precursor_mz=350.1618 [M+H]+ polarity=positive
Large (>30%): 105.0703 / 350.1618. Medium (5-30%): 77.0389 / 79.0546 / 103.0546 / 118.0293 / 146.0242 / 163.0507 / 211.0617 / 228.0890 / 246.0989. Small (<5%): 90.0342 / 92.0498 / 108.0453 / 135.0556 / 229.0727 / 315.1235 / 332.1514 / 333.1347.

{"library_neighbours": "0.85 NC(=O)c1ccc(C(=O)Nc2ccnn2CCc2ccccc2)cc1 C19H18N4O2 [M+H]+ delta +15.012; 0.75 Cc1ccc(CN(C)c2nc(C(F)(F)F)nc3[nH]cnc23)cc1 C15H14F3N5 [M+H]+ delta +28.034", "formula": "C19H19N5O2", "fragments": "163.0507 C8H7N2O2+; 146.0242 C8H4NO2+; 105.0703 C8H9+", "smiles": "NC(=O)Nc1cccc(C(=O)Nc2ccnn2CCc2ccccc2)c1", "instrument": "Bruker timsTOF Pro 2", "collision_energy": "20/40/60 eV combined", "ccs": "182.4"}
